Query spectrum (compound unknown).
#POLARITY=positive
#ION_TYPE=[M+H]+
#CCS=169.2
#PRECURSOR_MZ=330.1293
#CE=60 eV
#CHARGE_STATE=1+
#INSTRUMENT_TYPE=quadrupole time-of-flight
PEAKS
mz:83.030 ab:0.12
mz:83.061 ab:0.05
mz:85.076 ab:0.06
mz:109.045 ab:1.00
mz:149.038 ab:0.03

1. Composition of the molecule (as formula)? C14H20FN3O3S
2. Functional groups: amide, sulfonamide, benzene ring, piperazine, aryl fluoride
3. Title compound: 4-[2-(2-fluorophenyl)acetyl]-N,N-dimethylpiperazine-1-sulfonamide
4. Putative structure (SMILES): CN(C)S(=O)(=O)N1CCN(C(=O)Cc2ccccc2F)CC1
